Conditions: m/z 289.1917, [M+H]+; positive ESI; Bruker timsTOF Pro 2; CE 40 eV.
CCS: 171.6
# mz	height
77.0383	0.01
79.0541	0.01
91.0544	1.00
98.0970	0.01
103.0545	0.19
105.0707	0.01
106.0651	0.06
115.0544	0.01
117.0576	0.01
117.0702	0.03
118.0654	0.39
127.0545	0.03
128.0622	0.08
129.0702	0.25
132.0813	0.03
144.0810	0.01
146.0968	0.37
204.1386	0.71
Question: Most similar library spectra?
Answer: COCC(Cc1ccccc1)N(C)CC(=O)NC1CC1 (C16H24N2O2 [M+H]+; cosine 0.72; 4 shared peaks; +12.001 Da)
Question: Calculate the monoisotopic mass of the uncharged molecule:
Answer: 288.1838
Question: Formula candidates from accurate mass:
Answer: C14H25FN2O3 (-1.7 ppm), C17H24N2O2 (+2.2 ppm), C12H24F4N2O (+6.8 ppm); 10 CHNOPSFCl formulas within 10 ppm
Question: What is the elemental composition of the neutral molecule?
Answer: C17H24N2O2
Question: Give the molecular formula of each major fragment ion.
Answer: 204.1386 C13H18NO+; 146.0968 C10H12N+; 118.0654 C8H8N+; 103.0545 C8H7+; 91.0544 C7H7+
Question: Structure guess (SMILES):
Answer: CC(C)C1(O)CN(C(C(=O)NC2CC2)c2ccccc2)C1
Question: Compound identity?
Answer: N-cyclopropyl-2-[3-hydroxy-3-(propan-2-yl)azetidin-1-yl]-2-phenylacetamide
